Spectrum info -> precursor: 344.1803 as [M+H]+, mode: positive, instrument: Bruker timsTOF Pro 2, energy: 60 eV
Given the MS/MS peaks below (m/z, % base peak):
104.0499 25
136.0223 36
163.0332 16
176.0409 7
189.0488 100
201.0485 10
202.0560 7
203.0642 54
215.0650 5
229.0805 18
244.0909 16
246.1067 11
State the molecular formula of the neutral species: C19H25N3OS. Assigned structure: CC(C)CCC(=O)N1CCC(c2nc(-c3ccncc3)cs2)CC1.
